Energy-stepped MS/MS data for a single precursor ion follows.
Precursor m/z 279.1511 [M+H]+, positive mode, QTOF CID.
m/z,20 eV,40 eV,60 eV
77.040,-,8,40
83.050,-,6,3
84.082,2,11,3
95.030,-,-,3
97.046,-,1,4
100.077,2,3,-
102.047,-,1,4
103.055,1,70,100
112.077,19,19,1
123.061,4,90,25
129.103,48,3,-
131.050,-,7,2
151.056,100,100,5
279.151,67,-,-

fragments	151.056 C9H8FO+; 129.103 C6H13N2O+; 123.061 C8H8F+; 112.077 C6H10NO+; 84.082 C5H10N+
formula	C15H19FN2O2
smiles	CC1CNCC1C(=O)NC1CCOc2c(F)cccc21
